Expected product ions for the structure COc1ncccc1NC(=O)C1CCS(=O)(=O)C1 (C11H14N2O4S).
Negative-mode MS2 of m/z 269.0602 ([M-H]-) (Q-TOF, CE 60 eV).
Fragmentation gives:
- intense [30-100%]: 63.963 [O2S-], 90.986 [C2H3O2S-], 135.019 [C6H3N2O2-]
- moderate [5-30%]: 64.970 [HO2S-], 91.029 [C5H3N2-], 108.032, 119.024 [C6H3N2O-], 133.039 [C7H5N2O-]
